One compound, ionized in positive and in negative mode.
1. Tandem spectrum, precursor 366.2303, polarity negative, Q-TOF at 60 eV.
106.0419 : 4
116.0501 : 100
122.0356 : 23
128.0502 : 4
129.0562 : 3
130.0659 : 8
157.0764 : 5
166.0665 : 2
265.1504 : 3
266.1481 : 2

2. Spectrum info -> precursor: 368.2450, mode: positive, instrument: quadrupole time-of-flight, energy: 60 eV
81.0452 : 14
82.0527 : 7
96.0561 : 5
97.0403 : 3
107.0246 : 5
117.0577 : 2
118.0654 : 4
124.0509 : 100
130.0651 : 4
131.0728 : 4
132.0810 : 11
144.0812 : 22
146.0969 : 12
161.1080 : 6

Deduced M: 367.2376 from 366.2303 as [M-H]-, 367.2377 from 368.2450 as [M+H]+.
- Give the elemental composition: C21H29N5O
- Annotated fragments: from the [M+H]+ precursor, 146.0969 C10H12N+, 144.0812 C10H10N+, 132.0810 C9H10N+, 124.0509 C5H6N3O+, 81.0452 C4H5N2+
- Output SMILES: CCC(C)n1ncc(NC(=O)N2CCCN3c4ccccc4CC3C2)c1C
